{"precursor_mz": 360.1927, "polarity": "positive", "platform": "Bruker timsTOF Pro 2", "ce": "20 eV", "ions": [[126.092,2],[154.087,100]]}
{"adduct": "[M+H]+", "formula": "C19H25N3O4", "rdbe": "9", "smiles": "COc1cc(-c2noc(CC3CCCCNC3=O)n2)ccc1OC(C)C"}
